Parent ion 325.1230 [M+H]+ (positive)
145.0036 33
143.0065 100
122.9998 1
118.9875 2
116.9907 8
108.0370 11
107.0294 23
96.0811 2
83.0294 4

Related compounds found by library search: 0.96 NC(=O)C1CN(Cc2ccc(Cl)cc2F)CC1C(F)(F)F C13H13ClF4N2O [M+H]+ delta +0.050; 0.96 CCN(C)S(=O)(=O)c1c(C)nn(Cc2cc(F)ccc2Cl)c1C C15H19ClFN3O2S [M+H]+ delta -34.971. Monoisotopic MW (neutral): 324.1153. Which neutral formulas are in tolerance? C15H18ClFN4O (+1.3 ppm), C11H19F2N4O3P (-1.7 ppm), C13H14F2N6O2 (+3.4 ppm), C7H16F4N6O4 (-3.7 ppm); 58 CHNOPSFCl formulas within 10 ppm. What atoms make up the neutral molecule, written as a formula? C15H18ClFN4O. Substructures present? alcohol; tertiary amine; benzene ring; piperidine; aryl fluoride; aryl chloride. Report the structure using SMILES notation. OC1(Cn2ccnn2)CCCN(Cc2ccc(Cl)c(F)c2)C1. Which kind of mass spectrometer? Bruker timsTOF Pro 2. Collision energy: 60 eV. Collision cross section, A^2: 170.7.
